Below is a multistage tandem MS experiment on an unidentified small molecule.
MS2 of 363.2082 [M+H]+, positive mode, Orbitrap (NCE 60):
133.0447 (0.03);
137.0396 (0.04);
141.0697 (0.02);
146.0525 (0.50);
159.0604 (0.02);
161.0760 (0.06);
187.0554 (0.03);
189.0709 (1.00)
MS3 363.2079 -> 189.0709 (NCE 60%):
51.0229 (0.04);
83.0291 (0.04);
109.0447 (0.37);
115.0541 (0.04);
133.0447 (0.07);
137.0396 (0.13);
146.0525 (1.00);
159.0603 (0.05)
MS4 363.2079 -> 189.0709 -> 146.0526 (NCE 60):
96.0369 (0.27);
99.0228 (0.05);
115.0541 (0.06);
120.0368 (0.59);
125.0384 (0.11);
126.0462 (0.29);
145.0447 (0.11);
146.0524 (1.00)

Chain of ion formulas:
C20H28FN2O3+ -(C8H18N2O2)-> C12H10FO+ -(C2H3O)-> C10H7F+
1. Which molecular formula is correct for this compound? C20H27FN2O3
2. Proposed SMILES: Cc1cc(F)ccc1-c1ccc(CNCC(C)(O)CN2CCOCC2)o1
3. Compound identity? 1-({[5-(4-fluoro-2-methylphenyl)furan-2-yl]methyl}amino)-2-methyl-3-(morpholin-4-yl)propan-2-ol
